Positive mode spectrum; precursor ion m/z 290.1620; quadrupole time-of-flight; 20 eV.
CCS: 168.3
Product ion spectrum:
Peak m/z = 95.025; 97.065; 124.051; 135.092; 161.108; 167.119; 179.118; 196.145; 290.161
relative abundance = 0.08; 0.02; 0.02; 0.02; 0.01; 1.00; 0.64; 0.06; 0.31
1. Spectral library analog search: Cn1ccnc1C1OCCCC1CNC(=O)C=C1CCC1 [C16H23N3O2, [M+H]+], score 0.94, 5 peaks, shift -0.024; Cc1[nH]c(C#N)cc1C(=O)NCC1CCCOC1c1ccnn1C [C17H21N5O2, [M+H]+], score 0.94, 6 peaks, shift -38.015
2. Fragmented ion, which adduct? [M+H]+
3. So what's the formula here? C14H19N5O2
4. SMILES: [nH]1cc(C(=O)NCC2CCCOC2c2ccnn2C)cn1
5. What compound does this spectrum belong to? N-{[(2R,3S)-2-(1-methyl-1H-pyrazol-5-yl)oxan-3-yl]methyl}-1H-pyrazole-4-carboxamide
